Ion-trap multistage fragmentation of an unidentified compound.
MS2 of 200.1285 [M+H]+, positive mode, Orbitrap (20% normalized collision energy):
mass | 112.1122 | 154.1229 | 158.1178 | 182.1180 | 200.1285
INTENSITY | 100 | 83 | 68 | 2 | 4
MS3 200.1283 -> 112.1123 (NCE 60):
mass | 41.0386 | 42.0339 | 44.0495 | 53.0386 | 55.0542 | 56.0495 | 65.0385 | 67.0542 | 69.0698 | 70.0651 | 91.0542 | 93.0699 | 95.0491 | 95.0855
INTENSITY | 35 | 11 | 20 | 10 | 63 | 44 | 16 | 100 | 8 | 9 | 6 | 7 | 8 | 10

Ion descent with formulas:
C10H18NO3+ -(C3H4O3)-> C7H14N+
FORMULA: C10H17NO3
NAME: 1-acetamidocycloheptane-1-carboxylic acid
SMILES: CC(=O)NC1(C(=O)O)CCCCCC1
